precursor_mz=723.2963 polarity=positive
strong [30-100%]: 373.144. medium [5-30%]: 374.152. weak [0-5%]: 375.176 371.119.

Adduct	[2M+Na]+
Formula	C20H19FN4O
Precursor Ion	C40H38F2N8NaO2+
Instrument	Bruker timsTOF Pro 2
Collision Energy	20 eV
Ccs	282.5
